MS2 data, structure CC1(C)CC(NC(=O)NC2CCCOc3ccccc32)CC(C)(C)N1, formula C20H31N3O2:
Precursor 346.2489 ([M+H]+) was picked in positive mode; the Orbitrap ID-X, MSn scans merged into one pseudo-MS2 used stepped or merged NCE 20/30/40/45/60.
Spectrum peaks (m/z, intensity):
Major [30-100%]: 58.0650 [C3H8N+] / 65.0385 [C5H5+] / 91.0542 [C7H7+] / 107.0491 [C7H7O+] / 147.0803 [C10H11O+] / 183.1492 [C10H19N2O+]
Moderate [5-30%]: 51.0230 [C4H3+] / 77.0385 [C6H5+] / 84.0805 [C5H10N+] / 95.0491 [C6H7O+] / 123.1167 [C9H15+] / 157.1698 [C9H21N2+]
